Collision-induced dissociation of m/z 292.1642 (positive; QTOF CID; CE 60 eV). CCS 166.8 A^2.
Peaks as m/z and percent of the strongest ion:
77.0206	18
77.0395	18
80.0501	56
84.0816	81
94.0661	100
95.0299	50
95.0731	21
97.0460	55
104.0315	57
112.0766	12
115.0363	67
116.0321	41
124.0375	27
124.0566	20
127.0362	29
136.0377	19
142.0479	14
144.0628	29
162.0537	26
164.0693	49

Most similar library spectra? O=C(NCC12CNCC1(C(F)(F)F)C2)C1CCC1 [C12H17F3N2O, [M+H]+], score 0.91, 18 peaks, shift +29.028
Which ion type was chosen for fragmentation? [M+H]+
If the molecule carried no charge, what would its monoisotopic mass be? 291.1558
Write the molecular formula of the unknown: C13H20F3N3O
Exercise: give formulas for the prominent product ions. 164.0693 C7H9F3N+; 162.0537 C7H7F3N+; 124.0375 C4H5F3N+; 104.0315 C4H4F2N+; 84.0816 C5H10N+
rdbe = 4
Compound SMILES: O=C(NCC12CNCC1(C(F)(F)F)C2)C1CC(NC)C1
